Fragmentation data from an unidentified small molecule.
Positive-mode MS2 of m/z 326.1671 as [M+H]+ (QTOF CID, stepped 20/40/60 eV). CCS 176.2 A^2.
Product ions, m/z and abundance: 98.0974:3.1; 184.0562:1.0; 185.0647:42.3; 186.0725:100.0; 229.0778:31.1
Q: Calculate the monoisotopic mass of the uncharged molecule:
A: 325.1590
Q: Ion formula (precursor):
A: C19H21FN3O+
Q: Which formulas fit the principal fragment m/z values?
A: 229.0778 C13H10FN2O+, 186.0725 C12H9FN+, 185.0647 C12H8FN+, 98.0974 C6H12N+
Q: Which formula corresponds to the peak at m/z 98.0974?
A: C6H12N+
Q: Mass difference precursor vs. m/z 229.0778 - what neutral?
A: C6H11N
Q: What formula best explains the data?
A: C19H20FN3O
Q: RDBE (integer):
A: 11
Q: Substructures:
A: urea; benzene ring; pyridine; aryl fluoride
Q: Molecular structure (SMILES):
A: C=CCN(CC=C)C(=O)NC(c1ccc(F)cc1)c1ccccn1
